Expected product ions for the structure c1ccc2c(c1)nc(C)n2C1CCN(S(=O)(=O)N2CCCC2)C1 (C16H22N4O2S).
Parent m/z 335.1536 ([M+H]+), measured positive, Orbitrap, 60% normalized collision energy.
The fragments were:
mass/charge	Relative intensity	annotation
134.0265	100	C4H8NO2S+
133.0755	62	C8H9N2+
68.0490	37	C4H6N+
70.0647	36	C4H8N+
43.0540	14	C3H7+
41.0384	9	C3H5+
69.0568	4	C4H7N+
92.0490	3
